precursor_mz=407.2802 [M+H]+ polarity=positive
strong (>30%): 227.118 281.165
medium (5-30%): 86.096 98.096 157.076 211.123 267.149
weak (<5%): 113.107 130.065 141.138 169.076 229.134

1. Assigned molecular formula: C25H34N4O
2. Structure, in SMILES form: CC(C)N1CCN(CC#CCOC2CCN(c3ccnc4ccccc34)CC2)CC1
3. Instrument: Orbitrap ID-X
4. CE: 60% (normalized)
